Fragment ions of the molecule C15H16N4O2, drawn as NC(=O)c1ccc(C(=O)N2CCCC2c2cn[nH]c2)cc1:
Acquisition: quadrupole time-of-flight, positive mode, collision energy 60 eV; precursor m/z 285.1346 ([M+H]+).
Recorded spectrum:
Dominant: 103.0184 [C7H3O+], 75.0239 [C6H3+]. Intermediate: 148.0399 [C8H6NO2+], 120.0449 [C7H6NO+], 81.0456 [C4H5N2+], 92.0502 [C6H6N+], 77.0395 [C6H5+], 74.0157 [C6H2+].
